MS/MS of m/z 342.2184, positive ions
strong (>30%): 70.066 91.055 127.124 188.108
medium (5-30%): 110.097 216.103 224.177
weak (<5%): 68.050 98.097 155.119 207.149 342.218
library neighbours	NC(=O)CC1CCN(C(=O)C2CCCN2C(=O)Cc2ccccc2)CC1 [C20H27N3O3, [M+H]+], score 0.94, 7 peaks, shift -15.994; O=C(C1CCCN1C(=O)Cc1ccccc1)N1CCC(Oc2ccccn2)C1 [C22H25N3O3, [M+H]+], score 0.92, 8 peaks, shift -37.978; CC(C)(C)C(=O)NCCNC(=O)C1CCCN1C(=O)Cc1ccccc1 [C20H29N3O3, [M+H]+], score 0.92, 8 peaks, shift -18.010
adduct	[M+H]+
formula	C20H27N3O2
smiles	O=C(C1CCCN1C(=O)Cc1ccccc1)N1CCC2(CCCN2)C1
instrument	Bruker timsTOF Pro 2
collision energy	40 eV
ccs	175.4
